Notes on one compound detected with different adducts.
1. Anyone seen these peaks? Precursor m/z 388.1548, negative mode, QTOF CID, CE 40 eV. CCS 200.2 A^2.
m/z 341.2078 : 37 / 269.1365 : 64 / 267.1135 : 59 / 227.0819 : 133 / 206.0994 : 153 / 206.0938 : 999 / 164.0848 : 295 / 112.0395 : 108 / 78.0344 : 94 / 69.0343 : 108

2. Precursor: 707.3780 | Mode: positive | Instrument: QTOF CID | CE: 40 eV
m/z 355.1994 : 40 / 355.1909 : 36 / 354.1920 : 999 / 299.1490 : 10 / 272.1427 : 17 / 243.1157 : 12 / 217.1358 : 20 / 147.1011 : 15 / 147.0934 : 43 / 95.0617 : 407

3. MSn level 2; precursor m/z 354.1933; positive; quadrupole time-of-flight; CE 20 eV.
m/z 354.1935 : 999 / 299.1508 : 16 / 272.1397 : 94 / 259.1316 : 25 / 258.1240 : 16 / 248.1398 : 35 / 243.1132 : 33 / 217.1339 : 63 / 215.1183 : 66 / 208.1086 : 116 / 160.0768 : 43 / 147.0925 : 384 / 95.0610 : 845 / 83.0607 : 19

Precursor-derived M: 353.1854 from 388.1548 as [M+Cl]-, 353.1854 from 707.3780 as [2M+H]+, 353.1860 from 354.1933 as [M+H]+.
1. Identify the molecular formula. C19H23N5O2
2. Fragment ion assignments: from the [M+H]+ precursor, 272.1397 C15H18N3O2+, 215.1183 C13H15N2O+, 208.1086 C10H14N3O2+, 147.0925 C9H11N2+, 95.0610 C5H7N2+
3. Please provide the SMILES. N(Cc1cnn(C)c1)C(=O)C1CCC(=O)N(C2CC2)C1c1ccncc1
4. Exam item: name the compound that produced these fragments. (2S,3S)-1-cyclopropyl-N-[(1-methyl-1H-pyrazol-4-yl)methyl]-6-oxo-2-(pyridin-4-yl)piperidine-3-carboxamide
